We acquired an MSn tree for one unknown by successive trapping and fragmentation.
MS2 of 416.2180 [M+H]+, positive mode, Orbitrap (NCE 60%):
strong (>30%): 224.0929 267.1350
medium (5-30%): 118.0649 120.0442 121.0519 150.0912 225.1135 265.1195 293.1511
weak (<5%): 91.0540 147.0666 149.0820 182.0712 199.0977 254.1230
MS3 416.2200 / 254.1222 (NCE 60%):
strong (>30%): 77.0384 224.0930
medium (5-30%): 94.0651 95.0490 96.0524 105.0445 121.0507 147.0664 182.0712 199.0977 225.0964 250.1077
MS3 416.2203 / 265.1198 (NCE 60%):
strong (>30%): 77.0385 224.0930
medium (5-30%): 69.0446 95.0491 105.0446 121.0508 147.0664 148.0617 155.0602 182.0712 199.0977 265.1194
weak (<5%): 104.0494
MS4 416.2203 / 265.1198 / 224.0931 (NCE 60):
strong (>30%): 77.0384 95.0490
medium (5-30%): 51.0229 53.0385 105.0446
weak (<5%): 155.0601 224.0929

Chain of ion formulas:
C23H26N7O+, minus C9H13NO gives C14H13N6+, minus C2H3N gives C12H10N5+
Formula: C23H25N7O
Smiles: COc1ccccc1N1CCN(c2nc(Nc3ccccc3)c3cnn(C)c3n2)CC1
